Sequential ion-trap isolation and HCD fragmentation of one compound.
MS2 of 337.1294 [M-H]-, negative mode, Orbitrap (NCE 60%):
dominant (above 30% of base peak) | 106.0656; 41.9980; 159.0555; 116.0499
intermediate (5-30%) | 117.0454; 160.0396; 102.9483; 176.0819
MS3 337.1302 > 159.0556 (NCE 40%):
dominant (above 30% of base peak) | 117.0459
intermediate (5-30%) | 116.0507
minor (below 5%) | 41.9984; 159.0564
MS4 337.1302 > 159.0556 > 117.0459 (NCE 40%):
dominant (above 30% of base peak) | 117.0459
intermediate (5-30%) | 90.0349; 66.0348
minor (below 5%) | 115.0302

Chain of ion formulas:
C18H17N4O3- -(C9H10N2O2)-> C9H7N2O- -(C2H2O)-> C7H5N2-
1. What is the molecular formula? C18H18N4O3
2. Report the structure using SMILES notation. CC(=O)Nc1ccc(C=NNC(=O)CNC(=O)c2ccccc2)cc1
3. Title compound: N-(2-{2-[4-(acetylamino)benzylidene]hydrazino}-2-oxoethyl)benzamide
